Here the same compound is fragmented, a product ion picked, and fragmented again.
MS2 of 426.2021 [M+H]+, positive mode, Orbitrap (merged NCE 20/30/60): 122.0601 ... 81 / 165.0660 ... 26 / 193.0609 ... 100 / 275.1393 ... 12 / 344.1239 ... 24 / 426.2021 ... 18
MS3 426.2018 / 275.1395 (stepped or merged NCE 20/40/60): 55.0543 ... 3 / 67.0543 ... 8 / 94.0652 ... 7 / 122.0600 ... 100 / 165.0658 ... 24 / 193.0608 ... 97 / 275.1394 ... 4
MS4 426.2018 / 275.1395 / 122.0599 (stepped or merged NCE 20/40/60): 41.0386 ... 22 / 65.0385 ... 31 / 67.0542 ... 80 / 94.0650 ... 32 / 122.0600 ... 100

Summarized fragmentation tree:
C23H28N3O5+, minus C8H9NO2 gives C15H19N2O3+, minus C8H11NO2 gives C7H8NO+
What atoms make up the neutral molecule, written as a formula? C23H27N3O5. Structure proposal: O=C(Cn1c2c(c(=O)n(C3CCCCC3)c1=O)CCC2)Nc1ccc2c(c1)OCCO2.
